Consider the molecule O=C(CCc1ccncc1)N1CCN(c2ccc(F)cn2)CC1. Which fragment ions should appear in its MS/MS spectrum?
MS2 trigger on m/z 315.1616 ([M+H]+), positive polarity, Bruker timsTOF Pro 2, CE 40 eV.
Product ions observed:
large (above 30% of base peak): 106.0656; 139.0669
medium (5-30%): 134.0602; 182.1089
small (below 5%): 77.0391; 78.0346; 165.0826; 180.0936
CCS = 176.7
